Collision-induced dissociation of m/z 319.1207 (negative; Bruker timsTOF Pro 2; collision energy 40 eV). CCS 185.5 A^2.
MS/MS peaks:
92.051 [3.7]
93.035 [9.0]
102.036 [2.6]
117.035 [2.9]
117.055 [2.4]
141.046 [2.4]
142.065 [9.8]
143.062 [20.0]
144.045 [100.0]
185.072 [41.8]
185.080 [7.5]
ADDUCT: [M-H]-
FORMULA: C18H16N4O2
SMILES: O=C(NCc1ccncc1)Nc1ccnc(Oc2ccccc2)c1
